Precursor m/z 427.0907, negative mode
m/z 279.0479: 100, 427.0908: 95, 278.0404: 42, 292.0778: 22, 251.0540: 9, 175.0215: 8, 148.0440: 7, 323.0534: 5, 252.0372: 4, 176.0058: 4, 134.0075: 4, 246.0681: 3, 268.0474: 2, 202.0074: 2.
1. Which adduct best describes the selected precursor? [M-H]-
2. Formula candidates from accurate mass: C20H20N4O3S2 (+0.7 ppm), C12H25Cl2F2N4O4P (+5.0 ppm), C21H10F2N8O (+8.0 ppm), C10H21F4N6O4PS (-9.1 ppm); 284 CHNOPSFCl formulas within 10 ppm
3. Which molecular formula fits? C20H20N4O3S2
4. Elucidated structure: O=C(Nc1nc(-c2ccccn2)cs1)c1cccc(S(=O)(=O)N2CCCCC2)c1
5. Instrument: Bruker timsTOF Pro 2
6. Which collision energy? 40 eV
7. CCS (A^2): 206.6
